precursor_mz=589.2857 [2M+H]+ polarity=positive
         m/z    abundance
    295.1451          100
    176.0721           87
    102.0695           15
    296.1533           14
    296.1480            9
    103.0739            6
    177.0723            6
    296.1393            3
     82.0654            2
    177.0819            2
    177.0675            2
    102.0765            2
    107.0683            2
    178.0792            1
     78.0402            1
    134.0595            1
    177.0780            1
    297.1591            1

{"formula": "C15H19FN2O3", "fragments": "295.1451 C15H20FN2O3+, 102.0695 C5H9FN+", "groups": "amide, alcohol, benzene ring, pyrrolidine", "smiles": "CC(=O)NCc1ccc(C(=O)N2CC(F)CC2CO)cc1", "instrument": "Bruker timsTOF Pro 2", "collision_energy": "stepped 20/40/60 eV"}
